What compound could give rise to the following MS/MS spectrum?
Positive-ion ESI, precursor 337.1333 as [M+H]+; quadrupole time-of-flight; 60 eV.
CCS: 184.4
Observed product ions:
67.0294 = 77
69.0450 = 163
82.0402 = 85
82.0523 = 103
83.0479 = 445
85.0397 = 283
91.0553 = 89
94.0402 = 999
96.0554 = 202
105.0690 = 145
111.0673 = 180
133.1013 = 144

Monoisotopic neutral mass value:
336.1256
Formula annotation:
C15H20N4O3S
Which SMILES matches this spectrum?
Cc1cc(C)c(C)c(S(=O)(=O)Nc2cnn(CC(N)=O)c2)c1C
